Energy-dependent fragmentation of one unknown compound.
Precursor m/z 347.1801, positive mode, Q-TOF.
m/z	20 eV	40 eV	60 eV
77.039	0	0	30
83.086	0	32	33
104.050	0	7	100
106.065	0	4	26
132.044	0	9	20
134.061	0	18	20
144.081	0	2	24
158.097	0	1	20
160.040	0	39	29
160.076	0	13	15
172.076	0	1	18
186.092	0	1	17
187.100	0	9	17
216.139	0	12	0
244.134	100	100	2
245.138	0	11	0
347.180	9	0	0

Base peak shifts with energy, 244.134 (C15H18NO2+) first, then 104.050 (C7H6N+) at the top of the ramp.
Ionized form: [M+H]+. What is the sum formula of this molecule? C19H26N2O2S. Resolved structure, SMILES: C=CC(C)(CC)C(=O)Nc1cccc(C(=O)N2CCSCC2)c1C.
